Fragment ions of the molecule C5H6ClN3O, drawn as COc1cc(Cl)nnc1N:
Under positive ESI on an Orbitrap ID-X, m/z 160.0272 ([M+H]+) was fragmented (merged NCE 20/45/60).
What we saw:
43.029 4
57.044 3
61.979 4
68.013 29
82.040 2
103.990 22
117.009 6
117.993 5
145.004 20
160.027 100
